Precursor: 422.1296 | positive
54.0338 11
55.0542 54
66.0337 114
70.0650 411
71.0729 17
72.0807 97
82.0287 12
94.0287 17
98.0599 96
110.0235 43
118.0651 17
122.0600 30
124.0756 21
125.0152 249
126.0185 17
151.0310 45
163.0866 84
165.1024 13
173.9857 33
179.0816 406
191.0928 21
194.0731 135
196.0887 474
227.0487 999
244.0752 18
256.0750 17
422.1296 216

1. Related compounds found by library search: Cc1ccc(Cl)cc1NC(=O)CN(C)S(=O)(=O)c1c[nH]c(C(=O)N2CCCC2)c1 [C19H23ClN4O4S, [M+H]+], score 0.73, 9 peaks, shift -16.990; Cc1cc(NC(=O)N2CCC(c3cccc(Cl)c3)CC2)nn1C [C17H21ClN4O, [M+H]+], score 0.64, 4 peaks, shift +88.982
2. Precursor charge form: [M+H]+
3. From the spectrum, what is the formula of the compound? C20H24ClN3O3S
4. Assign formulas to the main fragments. 227.0487 C9H11N2O3S+, 196.0887 C11H15ClN+, 70.0650 C4H8N+
5. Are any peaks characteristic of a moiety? 125.0152 = chlorobenzyl; 70.0650 = pyrrolinium (proline/pyrrolidine immonium)
6. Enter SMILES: O=C(c1cc(S(=O)(=O)N2CCCC2Cc2ccccc2Cl)c[nH]1)N1CCCC1
7. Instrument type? Orbitrap ID-X
8. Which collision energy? stepped or merged NCE 20/30/60
